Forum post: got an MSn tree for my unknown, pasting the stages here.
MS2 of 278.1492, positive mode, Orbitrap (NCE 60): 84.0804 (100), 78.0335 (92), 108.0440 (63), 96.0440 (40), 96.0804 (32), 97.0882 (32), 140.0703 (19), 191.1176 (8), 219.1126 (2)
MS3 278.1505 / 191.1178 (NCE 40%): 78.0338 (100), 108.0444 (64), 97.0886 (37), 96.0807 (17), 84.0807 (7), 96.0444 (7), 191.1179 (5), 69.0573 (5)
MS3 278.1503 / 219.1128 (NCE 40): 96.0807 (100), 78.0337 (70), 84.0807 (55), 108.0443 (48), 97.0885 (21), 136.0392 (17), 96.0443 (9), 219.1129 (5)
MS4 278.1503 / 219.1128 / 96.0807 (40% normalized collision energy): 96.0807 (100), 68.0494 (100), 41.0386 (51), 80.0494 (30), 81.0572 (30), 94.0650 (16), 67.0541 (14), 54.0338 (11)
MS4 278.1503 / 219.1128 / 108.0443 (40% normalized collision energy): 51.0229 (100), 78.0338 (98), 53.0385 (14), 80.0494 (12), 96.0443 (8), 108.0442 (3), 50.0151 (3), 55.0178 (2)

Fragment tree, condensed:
C14H20N3O3+, minus C3H5NO2 gives C11H15N2O+
C14H20N3O3+, minus C2H5NO gives C12H15N2O2+, minus C6H5NO2 gives C6H10N+
C14H20N3O3+, minus C2H5NO gives C12H15N2O2+, minus C6H9NO gives C6H6NO+
Identify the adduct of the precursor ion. [M+H]+
Candidate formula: C14H19N3O3
Deduced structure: CNC(=O)C1CCCCN1C(=O)COc1cccnc1
